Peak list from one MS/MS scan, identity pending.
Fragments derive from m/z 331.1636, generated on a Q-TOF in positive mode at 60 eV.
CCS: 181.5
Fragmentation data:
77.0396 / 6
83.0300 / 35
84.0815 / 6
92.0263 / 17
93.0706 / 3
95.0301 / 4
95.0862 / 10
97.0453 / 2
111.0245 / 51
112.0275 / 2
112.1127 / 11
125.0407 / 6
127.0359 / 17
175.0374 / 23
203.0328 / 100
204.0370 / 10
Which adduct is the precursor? [M+H]+. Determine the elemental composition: C16H21F3N2O2. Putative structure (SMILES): CC(N)C1CCCCN1C(=O)c1ccc(OCC(F)(F)F)cc1.
